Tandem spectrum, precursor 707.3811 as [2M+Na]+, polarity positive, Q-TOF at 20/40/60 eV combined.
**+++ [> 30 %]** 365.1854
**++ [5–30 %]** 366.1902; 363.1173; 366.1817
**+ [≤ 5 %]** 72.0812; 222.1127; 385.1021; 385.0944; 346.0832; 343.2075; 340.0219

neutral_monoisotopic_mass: 342.1943. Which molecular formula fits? C20H26N2O3. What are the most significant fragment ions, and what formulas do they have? 222.1127 C12H16NO3+; 72.0812 C4H10N+. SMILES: Cc1noc(C)c1CCC(=O)N1C(C)COC(c2ccccc2)C1C.
